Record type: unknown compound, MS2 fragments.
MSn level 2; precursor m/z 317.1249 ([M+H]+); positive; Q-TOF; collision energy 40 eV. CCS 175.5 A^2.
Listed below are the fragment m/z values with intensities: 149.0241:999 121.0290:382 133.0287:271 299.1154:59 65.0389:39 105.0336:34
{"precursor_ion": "C15H17N4O4+", "fragments": "299.1154 C15H15N4O3+; 149.0241 C8H5O3+; 133.0287 C8H5O2+; 121.0290 C7H5O2+; 105.0336 C7H5O+; 65.0389 C5H5+", "formula": "C15H16N4O4", "groups": "carboxylic acid; amide; benzene ring; piperidine", "smiles": "O=C(O)c1cccc(C(=O)N2CCCC(c3nc(=O)[nH][nH]3)C2)c1"}
